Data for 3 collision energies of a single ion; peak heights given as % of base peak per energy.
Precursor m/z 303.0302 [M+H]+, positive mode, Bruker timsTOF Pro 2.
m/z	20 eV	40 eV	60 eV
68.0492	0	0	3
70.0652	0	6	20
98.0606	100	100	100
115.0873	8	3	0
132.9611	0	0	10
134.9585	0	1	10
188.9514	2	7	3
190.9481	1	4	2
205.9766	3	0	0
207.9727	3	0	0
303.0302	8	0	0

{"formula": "C12H12Cl2N2O3", "smiles": "CN1CC(NC(=O)c2cc(Cl)cc(Cl)c2O)CC1=O"}
